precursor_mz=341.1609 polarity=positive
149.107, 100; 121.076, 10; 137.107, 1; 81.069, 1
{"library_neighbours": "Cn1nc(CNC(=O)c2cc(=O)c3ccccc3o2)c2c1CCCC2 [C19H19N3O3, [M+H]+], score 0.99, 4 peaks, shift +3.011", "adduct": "[M+H]+", "candidate_formulas": "C9H22FN8O3P (-0.1 ppm), C18H20N4O3 (+0.2 ppm), C10H24N6O5S (+2.2 ppm), C13H21ClN8O (+2.8 ppm), C15H27ClF2N2S (-4.5 ppm); 26 CHNOPSFCl formulas within 5 ppm", "formula": "C18H20N4O3", "fragments": "149.107 C9H13N2+, 121.076 C7H9N2+", "smiles": "C(C(=O)NCc1nn(C)c2c1CCCC2)n1c(=O)oc2ccccc21", "instrument": "Orbitrap ID-X", "collision_energy": "60% (normalized)"}
